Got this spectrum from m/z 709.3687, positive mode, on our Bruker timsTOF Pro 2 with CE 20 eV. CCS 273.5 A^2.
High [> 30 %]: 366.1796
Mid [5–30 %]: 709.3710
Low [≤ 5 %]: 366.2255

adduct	[2M+Na]+
neutral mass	343.1896
formula	C19H25N3O3
fragments	366.1796 C19H25N3NaO3+
